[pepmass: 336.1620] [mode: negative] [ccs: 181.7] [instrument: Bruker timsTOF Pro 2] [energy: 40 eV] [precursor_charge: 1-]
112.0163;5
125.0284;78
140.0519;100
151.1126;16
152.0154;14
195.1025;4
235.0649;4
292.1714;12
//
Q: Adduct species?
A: [M-H]-
Q: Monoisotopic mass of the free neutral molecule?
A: 337.1689
Q: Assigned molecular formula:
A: C18H24FNO4
Q: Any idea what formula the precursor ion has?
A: C18H23FNO4-
Q: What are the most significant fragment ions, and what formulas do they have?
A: 292.1714 C17H23FNO2-; 152.0154 C7H3FNO2-; 151.1126 C10H15O-; 140.0519 C7H7FNO-; 125.0284 C6H4FNO-
Q: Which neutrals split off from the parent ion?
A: CO2 (carbon dioxide) to 292.1714
Q: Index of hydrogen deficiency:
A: 7
Q: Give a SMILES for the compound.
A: COc1cc(F)cc(NC(=O)C(C)(CC(=O)O)C2CCCCC2)c1
